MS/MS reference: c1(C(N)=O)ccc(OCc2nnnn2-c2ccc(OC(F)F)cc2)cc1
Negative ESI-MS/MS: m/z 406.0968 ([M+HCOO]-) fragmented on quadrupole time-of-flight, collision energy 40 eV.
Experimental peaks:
311.097 [93]
183.040 [59]
175.051 [309]
148.040 [441]
136.040 [999]
135.032 [143]
78.035 [35]
